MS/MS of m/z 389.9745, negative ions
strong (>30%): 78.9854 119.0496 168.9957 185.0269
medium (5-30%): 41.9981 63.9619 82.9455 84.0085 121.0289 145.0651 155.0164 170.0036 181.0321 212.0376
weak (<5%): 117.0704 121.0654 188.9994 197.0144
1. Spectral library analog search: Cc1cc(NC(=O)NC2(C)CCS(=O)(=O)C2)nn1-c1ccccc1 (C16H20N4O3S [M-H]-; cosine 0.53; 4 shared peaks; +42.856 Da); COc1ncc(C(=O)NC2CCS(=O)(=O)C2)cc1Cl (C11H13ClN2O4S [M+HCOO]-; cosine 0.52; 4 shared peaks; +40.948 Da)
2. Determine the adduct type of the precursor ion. [M+Cl]-
3. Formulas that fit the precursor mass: C12H15Cl2NO5S (+0.8 ppm), C13H10ClF4NO2S (-1.7 ppm), C13H7ClF5NO3 (+4.6 ppm); 64 CHNOPSFCl formulas within 5 ppm
4. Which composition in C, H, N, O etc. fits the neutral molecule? C12H15Cl2NO5S
5. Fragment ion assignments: 185.0269 C8H9O3S-; 168.9957 C7H5O3S-; 119.0496 C8H7O-; 78.9854 CH3O2S-; 41.9981 CNO-
6. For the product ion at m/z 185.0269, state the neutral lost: C4H6Cl3NO2
7. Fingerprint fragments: 41.9981 = cyanate
8. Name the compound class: Benzene and substituted derivatives / Benzenesulfonyl compounds
9. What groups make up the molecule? amide; sulfone; alcohol; benzene ring
10. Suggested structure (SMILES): CS(=O)(=O)c1ccc(C(O)C(CO)NC(=O)C(Cl)Cl)cc1
11. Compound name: thiamphenicol
12. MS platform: Orbitrap ID-X
13. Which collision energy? 60% (normalized)
